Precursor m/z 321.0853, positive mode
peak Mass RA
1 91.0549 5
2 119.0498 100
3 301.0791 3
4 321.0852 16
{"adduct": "[M+H]+", "formula": "C16H11F3N2O2", "groups": "benzene ring; trifluoromethyl", "name": "5-(2-methylphenyl)-3-[2-(trifluoromethoxy)phenyl]-1,2,4-oxadiazole", "smiles": "Cc1ccccc1-c1nc(-c2ccccc2OC(F)(F)F)no1", "instrument": "Bruker timsTOF Pro 2", "collision_energy": "20 eV", "ccs": "162.0"}
